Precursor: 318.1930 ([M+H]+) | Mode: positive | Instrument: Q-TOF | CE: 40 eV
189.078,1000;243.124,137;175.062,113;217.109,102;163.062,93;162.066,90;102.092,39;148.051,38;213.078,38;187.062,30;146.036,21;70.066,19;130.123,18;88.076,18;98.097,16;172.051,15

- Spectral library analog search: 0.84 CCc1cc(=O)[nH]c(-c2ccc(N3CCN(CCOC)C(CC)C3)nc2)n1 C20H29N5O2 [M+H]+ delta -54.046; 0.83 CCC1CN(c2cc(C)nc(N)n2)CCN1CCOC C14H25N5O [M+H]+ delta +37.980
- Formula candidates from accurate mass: C11H26F3N5S (-1.2 ppm), C16H23N5O2 (+1.7 ppm), C11H23F4N5O (+5.8 ppm); 15 CHNOPSFCl formulas within 10 ppm
- Molecular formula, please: C16H23N5O2
- Fragment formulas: 243.124 C13H15N4O+; 217.109 C11H13N4O+; 189.078 C9H9N4O+; 175.062 C8H7N4O+; 163.062 C7H7N4O+
- Compound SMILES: CCC1CN(c2nccc3c(=O)[nH]cnc23)CCN1CCOC
- Record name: 8-[3-ethyl-4-(2-methoxyethyl)piperazin-1-yl]-3H,4H-pyrido[3,4-d]pyrimidin-4-one
